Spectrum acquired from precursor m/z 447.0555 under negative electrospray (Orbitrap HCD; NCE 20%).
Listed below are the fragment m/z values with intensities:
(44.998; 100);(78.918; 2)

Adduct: [M+HCOO]-
Neutral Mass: 402.0579
Formula: C19H19BrN2O3
Smiles: COc1ccc(OCC(O)Cn2cnc(-c3ccc(Br)cc3)c2)cc1
Name: 1-[4-(4-Bromo-phenyl)-imidazol-1-yl]-3-(4-methoxy-phenoxy)-propan-2-ol
